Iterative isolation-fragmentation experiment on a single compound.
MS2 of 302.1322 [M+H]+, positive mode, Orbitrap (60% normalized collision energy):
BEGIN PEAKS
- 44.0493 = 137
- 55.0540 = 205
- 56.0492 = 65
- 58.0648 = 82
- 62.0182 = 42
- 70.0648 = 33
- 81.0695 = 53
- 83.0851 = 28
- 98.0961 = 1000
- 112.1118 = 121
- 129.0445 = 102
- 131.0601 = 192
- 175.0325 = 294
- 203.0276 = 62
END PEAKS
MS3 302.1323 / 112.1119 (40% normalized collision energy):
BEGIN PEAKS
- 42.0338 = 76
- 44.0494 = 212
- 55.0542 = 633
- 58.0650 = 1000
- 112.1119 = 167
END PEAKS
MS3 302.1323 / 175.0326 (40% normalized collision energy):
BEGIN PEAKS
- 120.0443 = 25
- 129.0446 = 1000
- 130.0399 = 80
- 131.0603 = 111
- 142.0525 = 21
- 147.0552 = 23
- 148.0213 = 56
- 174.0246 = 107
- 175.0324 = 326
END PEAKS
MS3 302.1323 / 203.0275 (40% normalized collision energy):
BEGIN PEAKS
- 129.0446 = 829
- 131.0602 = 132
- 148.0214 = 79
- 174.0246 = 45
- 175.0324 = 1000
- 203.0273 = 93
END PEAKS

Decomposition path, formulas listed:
C16H20N3OS+, minus C9H6N2OS gives C7H14N+
C16H20N3OS+, minus C7H13NO gives C9H7N2S+
C16H20N3OS+, minus C6H13N gives C10H7N2OS+
Question: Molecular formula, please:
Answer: C16H19N3OS
Question: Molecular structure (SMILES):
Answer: O=C(CSc1ncnc2ccccc12)N1CCCCCC1
